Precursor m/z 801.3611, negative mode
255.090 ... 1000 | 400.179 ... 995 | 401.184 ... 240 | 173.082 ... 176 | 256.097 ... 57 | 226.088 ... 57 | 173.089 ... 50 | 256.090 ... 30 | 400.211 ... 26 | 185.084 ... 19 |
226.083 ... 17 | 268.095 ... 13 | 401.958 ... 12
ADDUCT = [2M-H]-
NEUTRAL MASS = 401.1852
FORMULA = C23H23N5O2
NAME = 1-(2,3-dihydro-1H-inden-5-yl)-N-[4-methyl-3-(pyridin-4-yl)-1H-pyrazol-5-yl]-5-oxopyrrolidine-3-carboxamide
SMILES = Cc1c(-c2ccncc2)n[nH]c1NC(=O)C1CC(=O)N(c2ccc3c(c2)CCC3)C1
INSTRUMENT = Bruker timsTOF Pro 2
COLLISION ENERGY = 60 eV
CCS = 286.4
